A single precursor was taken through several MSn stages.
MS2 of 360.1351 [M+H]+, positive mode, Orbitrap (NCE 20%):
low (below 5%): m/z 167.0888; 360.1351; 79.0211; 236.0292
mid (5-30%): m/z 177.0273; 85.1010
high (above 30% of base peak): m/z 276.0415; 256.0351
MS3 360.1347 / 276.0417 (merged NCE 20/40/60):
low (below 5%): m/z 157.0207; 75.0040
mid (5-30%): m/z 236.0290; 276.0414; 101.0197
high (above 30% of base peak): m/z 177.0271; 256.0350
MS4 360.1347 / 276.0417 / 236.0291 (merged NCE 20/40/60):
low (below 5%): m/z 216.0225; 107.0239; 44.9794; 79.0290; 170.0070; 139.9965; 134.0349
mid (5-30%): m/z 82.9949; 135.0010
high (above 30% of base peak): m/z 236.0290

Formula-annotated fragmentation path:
C16H21F3N3OS+, minus C6H12 gives C10H9F3N3OS+, minus F2H2 gives C10H7FN3OS+
Formula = C16H20F3N3OS
Class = Azoles / Pyrazoles
Smiles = CC(C)CC(C)c1sccc1NC(=O)c1cn(C)nc1C(F)(F)F
Name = Penthiopyrad
